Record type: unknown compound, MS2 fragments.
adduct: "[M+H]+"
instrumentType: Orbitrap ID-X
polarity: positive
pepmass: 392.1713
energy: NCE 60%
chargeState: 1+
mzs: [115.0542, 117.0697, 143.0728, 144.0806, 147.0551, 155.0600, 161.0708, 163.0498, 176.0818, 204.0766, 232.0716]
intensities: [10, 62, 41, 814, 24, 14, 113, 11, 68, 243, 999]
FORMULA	C21H21N5O3
SMILES	Cc1cc(C(=O)NCCc2c[nH]c3ccccc23)c2c(=O)n(C)c(=O)n(C)c2n1
NAME	N-[2-(1H-INDOL-3-YL)ETHYL]-1,3,7-TRIMETHYL-2,4-DIOXO-1H,2H,3H,4H-PYRIDO[2,3-D]PYRIMIDINE-5-CARBOXAMIDE
